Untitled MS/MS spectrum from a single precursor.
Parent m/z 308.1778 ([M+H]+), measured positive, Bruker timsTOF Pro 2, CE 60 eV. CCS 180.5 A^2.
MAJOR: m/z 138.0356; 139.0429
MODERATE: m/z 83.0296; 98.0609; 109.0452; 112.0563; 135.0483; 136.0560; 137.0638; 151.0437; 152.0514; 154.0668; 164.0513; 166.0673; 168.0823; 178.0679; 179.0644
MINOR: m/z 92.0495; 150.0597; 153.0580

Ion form [M+H]+; neutral M computed as 308.1778 - 1.0073 = 307.1705.
Against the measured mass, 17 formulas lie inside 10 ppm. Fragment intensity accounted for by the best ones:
C16H22FN3O2 +3.0 ppm, 96%
C11H23ClFN7 +5.8 ppm, 74%
C9H19F2N9O +8.0 ppm, 48%
C11H25N5O3S +8.8 ppm, 83%
C11H25N5O3S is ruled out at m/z 109.0452, a fragment that C16H22FN3O2 explains as C7H6F+.
Formula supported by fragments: C16H22FN3O2, +3.0 ppm, RDBE 7.
Given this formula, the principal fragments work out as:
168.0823 C9H11FNO+, loss of C7H12N2O
151.0437 C8H6FNO+, loss of C8H17N2O
139.0429 C7H6FNO+, loss of C9H17N2O
138.0356 C7H5FNO+, loss of C9H18N2O
136.0560 C8H7FN+, loss of C8H16N2O2
Substructure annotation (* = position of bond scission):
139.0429 *N(*)c1ccc(F)cc1OC
138.0356 *N(*)c1ccc(F)cc1OC
Answer: C16H22FN3O2, COc1cc(F)ccc1N1CCN(C(=O)C2CCNC2)CC1
